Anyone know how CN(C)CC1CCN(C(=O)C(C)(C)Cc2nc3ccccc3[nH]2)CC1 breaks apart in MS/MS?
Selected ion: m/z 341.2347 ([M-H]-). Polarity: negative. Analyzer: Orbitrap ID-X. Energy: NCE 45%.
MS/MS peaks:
- 30-100%: 130.0534 / 199.0878
- 5-30%: 171.0927 / 184.0641 / 341.2360
